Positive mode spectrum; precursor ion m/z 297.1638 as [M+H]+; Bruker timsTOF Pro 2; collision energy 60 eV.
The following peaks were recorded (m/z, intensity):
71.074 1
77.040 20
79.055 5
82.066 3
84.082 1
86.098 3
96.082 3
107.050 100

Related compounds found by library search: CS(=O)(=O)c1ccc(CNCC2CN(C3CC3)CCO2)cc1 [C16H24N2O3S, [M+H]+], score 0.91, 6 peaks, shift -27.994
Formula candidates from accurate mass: C15H24N2O2S (+2.3 ppm), C14H29ClO2S (-3.9 ppm), C11H24N2O7 (-6.2 ppm), C17H25ClO2 (+7.5 ppm), C12H28N2O2S2 (-9.1 ppm); 23 CHNOPSFCl formulas within 10 ppm
Molecular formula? C15H24N2O2S
Major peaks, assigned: 79.055 C6H7+, 77.040 C6H5+
Can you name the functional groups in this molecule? sulfone; tertiary amine; benzene ring; piperazine
Structure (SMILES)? c1(S(C)(=O)=O)ccc(CN2CCN(C)CC2(C)C)cc1
